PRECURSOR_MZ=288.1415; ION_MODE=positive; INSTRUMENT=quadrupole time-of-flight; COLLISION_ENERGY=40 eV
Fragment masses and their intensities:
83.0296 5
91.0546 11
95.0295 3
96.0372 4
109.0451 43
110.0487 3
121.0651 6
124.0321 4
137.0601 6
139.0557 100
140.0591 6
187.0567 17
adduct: [M+H]+
neutral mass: 287.1333
precursor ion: C14H20F2NO3+
fragments: 187.0567 C9H9F2O2+; 139.0557 C8H8FO+; 109.0451 C7H6F+
diagnostic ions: 91.0546 = benzyl/tropylium
formula: C14H19F2NO3
rdbe: 5
groups: alcohol; methoxy; secondary amine; benzene ring
smiles: c1(OC)ccc(OC(F)F)c(CNC2CCC(O)C2)c1
name: (1R,3S)-3-({[2-(difluoromethoxy)-5-methoxyphenyl]methyl}amino)cyclopentan-1-ol
